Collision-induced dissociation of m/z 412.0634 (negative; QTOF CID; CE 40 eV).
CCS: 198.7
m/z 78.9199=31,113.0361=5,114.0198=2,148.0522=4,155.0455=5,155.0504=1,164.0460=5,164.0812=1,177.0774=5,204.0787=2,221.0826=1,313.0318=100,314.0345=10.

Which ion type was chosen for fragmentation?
[M-H]-
Neutral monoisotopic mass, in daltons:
413.0699
What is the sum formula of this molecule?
C15H20BrN5O4
What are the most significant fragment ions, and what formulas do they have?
313.0318 C11H14BrN4O2-; 113.0361 C4H5N2O2-; 78.9199 Br-
Which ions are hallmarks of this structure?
78.9199 = bromide
How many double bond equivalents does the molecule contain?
8
What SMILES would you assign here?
CC(=O)NCC(=O)NCC(=O)Nc1cnc(N2CCOCC2)c(Br)c1
What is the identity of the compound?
N-({[5-bromo-6-(morpholin-4-yl)pyridin-3-yl]carbamoyl}methyl)-2-acetamidoacetamide
